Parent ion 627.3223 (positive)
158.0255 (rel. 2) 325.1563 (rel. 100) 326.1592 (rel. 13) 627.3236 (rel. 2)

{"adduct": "[2M+Na]+", "formula": "C14H26N2O3S", "precursor_ion": "C28H52N4NaO6S2+", "rdbe": "3", "smiles": "O=C(N1CCC2(CCCC2)CC1)C(C)(C)NS(C)(=O)=O", "name": "N-(1-{8-azaspiro[4.5]decan-8-yl}-2-methyl-1-oxopropan-2-yl)methanesulfonamide", "instrument": "Bruker timsTOF Pro 2", "collision_energy": "20/40/60 eV combined", "ccs": "248.0"}
